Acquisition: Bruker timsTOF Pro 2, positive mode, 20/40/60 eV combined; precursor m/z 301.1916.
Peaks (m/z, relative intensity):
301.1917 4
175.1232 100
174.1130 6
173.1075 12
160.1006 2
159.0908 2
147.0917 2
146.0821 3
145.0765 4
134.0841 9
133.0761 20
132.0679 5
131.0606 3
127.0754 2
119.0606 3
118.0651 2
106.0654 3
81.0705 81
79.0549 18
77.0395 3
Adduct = [M+H]+
Diagnostic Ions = 77.0395 = phenyl
Formula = C18H24N2O2
Groups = amide; alcohol; aniline nitrogen; benzene ring
Name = 4-(4-cyclopropyl-1,2,3,4-tetrahydroquinoxaline-1-carbonyl)cyclohexan-1-ol
Smiles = O=C(C1CCC(O)CC1)N1CCN(C2CC2)c2ccccc21
